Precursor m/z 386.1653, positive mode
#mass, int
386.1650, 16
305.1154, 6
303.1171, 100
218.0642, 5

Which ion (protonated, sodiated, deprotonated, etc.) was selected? [M+H]+
Which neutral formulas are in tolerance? C14H26F3N5S2 (-0.4 ppm), C19H23N5O2S (+2.0 ppm), C11H21F6N5O3 (+8.2 ppm); 88 CHNOPSFCl formulas within 10 ppm
Anyone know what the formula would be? C19H23N5O2S
Fragment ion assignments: 303.1171 C16H19N2O2S+; 218.0642 C12H12NOS+
Loss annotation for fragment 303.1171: C3H5N3
Best-matching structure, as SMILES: c1cc(-c2nc(CN3CCOCC3c3ncnn3C)cs2)ccc1OCC
Which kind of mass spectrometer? Bruker timsTOF Pro 2
Energy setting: 20 eV
Collision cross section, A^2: 193.0
